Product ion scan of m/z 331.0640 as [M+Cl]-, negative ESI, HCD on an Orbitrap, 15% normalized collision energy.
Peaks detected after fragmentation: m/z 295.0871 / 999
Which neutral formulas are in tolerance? C13H22Cl2O3 (0.0 ppm), C12H16N4O3S (+1.0 ppm), C12H14ClFN6 (-2.2 ppm), C9H17FN4O4S (-2.9 ppm); 19 CHNOPSFCl formulas within 5 ppm. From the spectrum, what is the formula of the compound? C12H16N4O3S. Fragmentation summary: 295.0871 C12H15N4O3S-. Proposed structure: C(=O)(OCC)c1ncn2nc(NCC3CCCO3)sc12.
